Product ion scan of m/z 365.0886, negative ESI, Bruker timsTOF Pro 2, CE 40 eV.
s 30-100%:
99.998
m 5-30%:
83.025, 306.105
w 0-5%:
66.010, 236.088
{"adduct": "[M-H]-", "candidate_formulas": "C19H15FN4OS (+2.2 ppm), C13H17F3N4O3S (-4.0 ppm), C10H23O12P (+8.6 ppm), C10H16ClF5N6O (-9.7 ppm); 139 CHNOPSFCl formulas within 10 ppm", "formula": "C19H15FN4OS", "fragments": "99.998 C2H2N3S-", "smiles": "O=C(CCc1c(-c2ccccc2)[nH]c2ccc(F)cc12)Nc1nncs1", "name": "3-(5-fluoro-2-phenyl-1H-indol-3-yl)-N-(1,3,4-thiadiazol-2-yl)propanamide"}
